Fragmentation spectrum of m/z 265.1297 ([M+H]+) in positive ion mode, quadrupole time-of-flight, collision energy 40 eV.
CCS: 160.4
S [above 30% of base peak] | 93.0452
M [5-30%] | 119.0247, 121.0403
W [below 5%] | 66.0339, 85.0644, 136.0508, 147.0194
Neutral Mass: 264.1222
Precursor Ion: C12H17N4O3+
Formula: C12H16N4O3
Rdbe: 7
Smiles: CC1(NC(=O)Nc2ccc(C(N)=O)nc2)CCOC1
